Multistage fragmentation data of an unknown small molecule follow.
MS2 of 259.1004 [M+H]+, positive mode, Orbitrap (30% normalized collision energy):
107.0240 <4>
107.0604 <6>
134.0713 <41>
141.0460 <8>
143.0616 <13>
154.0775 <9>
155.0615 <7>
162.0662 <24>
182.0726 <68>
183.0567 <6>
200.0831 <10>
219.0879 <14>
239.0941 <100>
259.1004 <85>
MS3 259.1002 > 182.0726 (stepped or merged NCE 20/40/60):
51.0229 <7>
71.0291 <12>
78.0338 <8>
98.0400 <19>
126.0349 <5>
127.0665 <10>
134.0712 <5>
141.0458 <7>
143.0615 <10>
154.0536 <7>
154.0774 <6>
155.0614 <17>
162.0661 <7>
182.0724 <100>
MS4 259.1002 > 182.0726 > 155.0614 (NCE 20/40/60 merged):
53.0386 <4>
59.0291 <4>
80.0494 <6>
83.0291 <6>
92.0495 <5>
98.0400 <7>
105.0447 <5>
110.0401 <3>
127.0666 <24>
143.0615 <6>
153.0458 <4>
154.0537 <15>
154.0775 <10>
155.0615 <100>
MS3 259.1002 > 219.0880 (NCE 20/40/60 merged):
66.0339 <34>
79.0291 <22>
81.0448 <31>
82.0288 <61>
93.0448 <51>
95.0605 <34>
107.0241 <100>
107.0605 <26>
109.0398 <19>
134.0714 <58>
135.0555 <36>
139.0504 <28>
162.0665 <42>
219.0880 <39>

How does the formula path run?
C10H13F2N4O2+ -(C2H4FNO)-> C8H9FN3O+ -(CHN)-> C7H8FN2O+
C10H13F2N4O2+ -(F2H2)-> C10H11N4O2+
What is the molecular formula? C10H12F2N4O2. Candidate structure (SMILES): Cn1c(NCC(C)(F)F)c(C#N)c(=O)n(C)c1=O.
